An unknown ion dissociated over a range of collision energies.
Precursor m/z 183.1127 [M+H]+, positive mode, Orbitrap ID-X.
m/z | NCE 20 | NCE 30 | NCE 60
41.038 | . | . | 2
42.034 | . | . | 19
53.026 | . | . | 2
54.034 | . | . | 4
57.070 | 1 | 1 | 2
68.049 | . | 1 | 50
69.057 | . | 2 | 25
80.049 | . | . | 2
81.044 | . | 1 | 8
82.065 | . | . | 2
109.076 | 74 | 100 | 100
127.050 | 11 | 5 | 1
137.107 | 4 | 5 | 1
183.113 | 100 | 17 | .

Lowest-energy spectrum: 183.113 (C9H15N2O2+) on top. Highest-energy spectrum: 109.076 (C6H9N2+) on top.
1. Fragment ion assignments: 109.076 C6H9N2+
2. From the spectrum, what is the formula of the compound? C9H14N2O2
3. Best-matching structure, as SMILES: Cc1n[nH]c(C)c1CC(C)C(=O)O
